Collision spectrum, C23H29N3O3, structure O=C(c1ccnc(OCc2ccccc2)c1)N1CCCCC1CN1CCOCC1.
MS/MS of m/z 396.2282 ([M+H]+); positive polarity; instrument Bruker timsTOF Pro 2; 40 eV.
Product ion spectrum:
91.054|13 (C7H7+), 184.076|2 (C12H10NO+), 190.111|3 (C11H14N2O+), 212.072|9 (C13H10NO2+), 309.161|100 (C19H21N2O2+)
